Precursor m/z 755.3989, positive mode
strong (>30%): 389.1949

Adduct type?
[2M+Na]+
Determine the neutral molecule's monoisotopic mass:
366.2056
Formula:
C21H26N4O2
Assigned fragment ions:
389.1949 C21H26N4NaO2+
Instrument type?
Bruker timsTOF Pro 2
Collision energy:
40 eV
Collision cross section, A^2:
275.2
